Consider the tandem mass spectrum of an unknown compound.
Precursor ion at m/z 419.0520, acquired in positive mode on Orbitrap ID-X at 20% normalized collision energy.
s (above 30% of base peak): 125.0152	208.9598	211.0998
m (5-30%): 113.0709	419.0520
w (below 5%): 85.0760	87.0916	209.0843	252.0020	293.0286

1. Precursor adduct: [M+H]+
2. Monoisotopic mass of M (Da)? 418.0448
3. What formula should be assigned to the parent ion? C20H21BrClN2O+
4. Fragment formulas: 211.0998 C11H16ClN2+, 208.9598 C9H6BrO+, 125.0152 C7H6Cl+, 113.0709 C5H9N2O+
5. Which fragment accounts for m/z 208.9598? C9H6BrO+
6. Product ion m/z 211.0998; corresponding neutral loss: C9H5BrO
7. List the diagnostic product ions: 125.0152 = chlorobenzyl
8. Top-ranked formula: C20H20BrClN2O
9. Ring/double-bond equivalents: 11
10. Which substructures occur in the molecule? amide, tertiary amine, benzene ring, piperazine, aryl chloride, aryl bromide
11. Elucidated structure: c1cc(Cl)ccc1CN1CCN(C(=O)C=Cc2ccc(Br)cc2)CC1
